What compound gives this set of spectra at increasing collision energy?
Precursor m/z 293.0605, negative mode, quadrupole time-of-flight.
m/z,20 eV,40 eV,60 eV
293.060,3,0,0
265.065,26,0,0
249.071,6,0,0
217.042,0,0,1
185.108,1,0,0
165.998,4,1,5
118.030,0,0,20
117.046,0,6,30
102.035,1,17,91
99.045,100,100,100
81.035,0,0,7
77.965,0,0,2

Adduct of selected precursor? [M-H]-
Key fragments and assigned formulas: 265.065 C12H13N2O3S-; 102.035 C7H4N-; 99.045 C5H7O2-
Q: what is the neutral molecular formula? C13H14N2O4S
Annotated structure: O=S(=O)(c1ccccc1C#N)N1CC(C)(C)C1C(=O)O
